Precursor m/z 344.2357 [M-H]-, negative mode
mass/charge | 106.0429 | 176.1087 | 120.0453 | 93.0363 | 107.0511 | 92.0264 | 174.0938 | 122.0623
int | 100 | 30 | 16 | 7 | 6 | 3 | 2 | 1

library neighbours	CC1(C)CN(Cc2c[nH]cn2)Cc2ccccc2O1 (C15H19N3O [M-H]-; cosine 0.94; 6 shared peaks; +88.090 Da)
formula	C20H31N3O2
smiles	CC1CCCCN1CCNC(=O)N(Cc1cccc(O)c1)CC1CC1
instrument	Bruker timsTOF Pro 2
collision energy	60 eV
ccs	186.8
